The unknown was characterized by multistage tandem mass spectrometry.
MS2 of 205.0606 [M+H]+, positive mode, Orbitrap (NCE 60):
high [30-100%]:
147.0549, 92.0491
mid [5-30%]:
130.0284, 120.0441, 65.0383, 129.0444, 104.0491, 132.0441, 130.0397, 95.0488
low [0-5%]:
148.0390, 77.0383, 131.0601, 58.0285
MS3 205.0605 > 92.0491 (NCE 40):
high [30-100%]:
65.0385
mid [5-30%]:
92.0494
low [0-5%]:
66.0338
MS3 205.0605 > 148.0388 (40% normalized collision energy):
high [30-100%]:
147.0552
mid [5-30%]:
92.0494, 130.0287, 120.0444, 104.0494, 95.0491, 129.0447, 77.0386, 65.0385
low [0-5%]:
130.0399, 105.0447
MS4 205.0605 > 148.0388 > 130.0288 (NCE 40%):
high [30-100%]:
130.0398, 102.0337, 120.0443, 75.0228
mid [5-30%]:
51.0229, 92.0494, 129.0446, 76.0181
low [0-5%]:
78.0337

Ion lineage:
C10H9N2O3+ -(C2H3NO)-> C8H6NO2+ -(H2O)-> C8H4NO+
Formula: C10H8N2O3
Class: Organoheterocyclic compounds > Diazanaphthalenes
Smiles: O=C(O)Cn1cnc2ccccc2c1=O
